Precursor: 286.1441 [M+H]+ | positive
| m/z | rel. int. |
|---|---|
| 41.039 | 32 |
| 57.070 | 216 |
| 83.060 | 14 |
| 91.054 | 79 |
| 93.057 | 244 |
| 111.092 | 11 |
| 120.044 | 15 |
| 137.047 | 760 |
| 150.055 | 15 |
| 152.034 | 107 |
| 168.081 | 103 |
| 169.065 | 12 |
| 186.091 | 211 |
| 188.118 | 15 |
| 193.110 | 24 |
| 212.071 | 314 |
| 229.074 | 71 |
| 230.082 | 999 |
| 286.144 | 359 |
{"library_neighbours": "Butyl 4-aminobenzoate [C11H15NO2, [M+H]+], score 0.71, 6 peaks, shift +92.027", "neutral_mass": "285.1365", "formula": "C17H19NO3", "precursor_ion": "C17H20NO3+", "rdbe": "9", "smiles": "CCCCNc1cc(C(=O)O)ccc1Oc1ccccc1", "instrument": "Orbitrap ID-X", "collision_energy": "NCE 30"}
